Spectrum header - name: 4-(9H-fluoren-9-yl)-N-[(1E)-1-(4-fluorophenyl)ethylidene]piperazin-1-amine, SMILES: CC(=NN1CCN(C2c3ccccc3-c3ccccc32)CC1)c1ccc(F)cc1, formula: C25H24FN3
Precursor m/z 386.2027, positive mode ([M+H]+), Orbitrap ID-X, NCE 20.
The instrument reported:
165.070 100
220.125 17
138.072 14
221.133 13
386.203 10
83.060 8
249.139 7
84.068 5
164.075 5
71.073 3
58.065 3
